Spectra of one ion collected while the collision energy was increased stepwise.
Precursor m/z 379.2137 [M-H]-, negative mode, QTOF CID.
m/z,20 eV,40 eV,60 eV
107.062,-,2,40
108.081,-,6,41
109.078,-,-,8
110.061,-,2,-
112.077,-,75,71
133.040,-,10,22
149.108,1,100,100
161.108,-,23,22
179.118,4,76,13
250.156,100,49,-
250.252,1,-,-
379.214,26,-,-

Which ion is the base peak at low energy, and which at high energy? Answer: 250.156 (C13H20N3O2-) and 149.108 (C9H13N2-), respectively.
Fragments: 250.156 C13H20N3O2-, 179.118 C10H15N2O-, 161.108 C10H13N2-, 149.108 C9H13N2-, 133.040 C7H5N2O-, 112.077 C6H10NO-, 108.081 C7H10N-, 107.062 C6H7N2-
Formula: C22H28N4O2
Smiles: [nH]1ccc2cc(CN(CC)C(=O)C3CCOC3c3cnn(C(C)C)c3)ccc12
Name: (2S,3S)-N-ethyl-N-[(1H-indol-5-yl)methyl]-2-[1-(propan-2-yl)-1H-pyrazol-4-yl]oxolane-3-carboxamide
